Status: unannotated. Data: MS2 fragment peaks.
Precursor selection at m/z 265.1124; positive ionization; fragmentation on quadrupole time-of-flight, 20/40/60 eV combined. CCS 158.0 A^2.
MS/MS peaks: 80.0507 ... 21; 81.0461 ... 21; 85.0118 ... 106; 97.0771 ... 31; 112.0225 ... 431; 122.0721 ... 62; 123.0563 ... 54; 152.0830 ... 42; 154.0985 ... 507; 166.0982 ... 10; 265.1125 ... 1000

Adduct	[M+H]+
Formula	C12H16N4OS
Smiles	CN(Cc1scnc1C)c1cc(C)nc(OC)n1
